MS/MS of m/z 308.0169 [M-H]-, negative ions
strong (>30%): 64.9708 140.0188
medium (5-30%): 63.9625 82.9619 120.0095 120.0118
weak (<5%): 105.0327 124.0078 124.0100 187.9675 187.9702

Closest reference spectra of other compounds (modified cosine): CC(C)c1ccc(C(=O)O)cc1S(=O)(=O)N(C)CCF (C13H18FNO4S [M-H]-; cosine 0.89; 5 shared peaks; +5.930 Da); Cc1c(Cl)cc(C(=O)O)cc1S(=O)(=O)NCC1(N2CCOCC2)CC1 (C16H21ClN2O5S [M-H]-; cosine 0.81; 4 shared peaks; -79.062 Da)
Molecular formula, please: C11H13ClFNO4S
Peak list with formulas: 140.0188 C3H7FNO2S-; 120.0118 C3H6NO2S-; 64.9708 HO2S-; 63.9625 O2S-
Structure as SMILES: Cc1c(Cl)cc(S(=O)(=O)N(C)CCF)cc1C(=O)O
Instrument: Bruker timsTOF Pro 2
Energy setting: 40 eV
Collision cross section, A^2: 165.6
